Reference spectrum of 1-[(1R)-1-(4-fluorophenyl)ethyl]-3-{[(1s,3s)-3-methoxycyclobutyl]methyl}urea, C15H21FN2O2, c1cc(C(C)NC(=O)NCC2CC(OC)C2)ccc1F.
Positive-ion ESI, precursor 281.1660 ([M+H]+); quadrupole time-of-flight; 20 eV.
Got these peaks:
67.0541 0.154 [C5H7+]
84.0806 0.892 [C5H10N+]
116.1074 1.000 [C6H14NO+]
123.0607 0.830 [C8H8F+]
127.0867 0.457 [C6H11N2O+]
142.0864 0.435 [C7H12NO2+]
159.1131 0.218 [C7H15N2O2+]
249.1395 0.180 [C14H18FN2O+]
Collision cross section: 162.7
